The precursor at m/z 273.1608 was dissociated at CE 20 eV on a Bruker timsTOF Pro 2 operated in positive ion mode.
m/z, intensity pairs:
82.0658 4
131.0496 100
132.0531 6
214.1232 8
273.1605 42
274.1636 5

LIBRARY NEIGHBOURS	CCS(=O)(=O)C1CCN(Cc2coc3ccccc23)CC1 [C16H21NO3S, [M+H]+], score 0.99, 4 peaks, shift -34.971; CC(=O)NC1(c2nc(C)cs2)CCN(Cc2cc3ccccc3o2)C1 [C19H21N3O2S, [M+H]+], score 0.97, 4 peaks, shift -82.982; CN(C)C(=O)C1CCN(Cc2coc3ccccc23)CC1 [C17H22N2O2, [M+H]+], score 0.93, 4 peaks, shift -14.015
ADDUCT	[M+H]+
CANDIDATE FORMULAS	C11H23F3N2S (+0.4 ppm), C16H20N2O2 (+3.8 ppm), C10H22F2N2O4 (-4.6 ppm), C13H24N2O2S (-8.5 ppm), C9H17FN8O (+9.5 ppm); 15 CHNOPSFCl formulas within 10 ppm
FORMULA	C16H20N2O2
FRAGMENTS	214.1232 C14H16NO+, 131.0496 C9H7O+, 82.0658 C5H8N+
SMILES	CC(=O)NC1CCN(Cc2coc3ccccc23)CC1
